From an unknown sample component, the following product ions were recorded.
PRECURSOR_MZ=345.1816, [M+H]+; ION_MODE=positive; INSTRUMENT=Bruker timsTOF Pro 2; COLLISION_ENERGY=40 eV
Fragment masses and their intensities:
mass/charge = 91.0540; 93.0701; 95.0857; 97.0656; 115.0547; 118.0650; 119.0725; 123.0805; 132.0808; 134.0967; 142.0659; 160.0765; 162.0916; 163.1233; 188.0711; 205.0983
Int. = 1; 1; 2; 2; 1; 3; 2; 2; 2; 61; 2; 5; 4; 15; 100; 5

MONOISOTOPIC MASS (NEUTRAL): 344.1736. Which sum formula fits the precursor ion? C19H25N2O4+. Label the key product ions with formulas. 188.0711 C11H10NO2+, 163.1233 C10H15N2+, 134.0967 C9H12N+. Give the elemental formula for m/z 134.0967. C9H12N+. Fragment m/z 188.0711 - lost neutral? C8H15NO2. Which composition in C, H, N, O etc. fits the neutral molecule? C19H24N2O4. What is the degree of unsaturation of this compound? 9. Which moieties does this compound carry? amide, lactam, benzene ring. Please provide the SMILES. CN1C(=O)CCc2cc(C(=O)NC3CCOC34CCOCC4)ccc21.
